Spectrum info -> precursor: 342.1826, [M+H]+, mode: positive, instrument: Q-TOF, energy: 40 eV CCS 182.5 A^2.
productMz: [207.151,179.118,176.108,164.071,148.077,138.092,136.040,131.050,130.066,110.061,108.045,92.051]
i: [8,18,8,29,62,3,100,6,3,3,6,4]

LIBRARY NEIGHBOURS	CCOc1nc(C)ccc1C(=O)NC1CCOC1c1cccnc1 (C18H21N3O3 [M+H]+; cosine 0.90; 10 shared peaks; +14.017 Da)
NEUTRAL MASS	341.1739
FORMULA	C19H23N3O3
PRECURSOR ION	C19H24N3O3+
SMILES	CCOc1nc(C)ccc1C(=O)N(C)C1CCOC1c1cccnc1
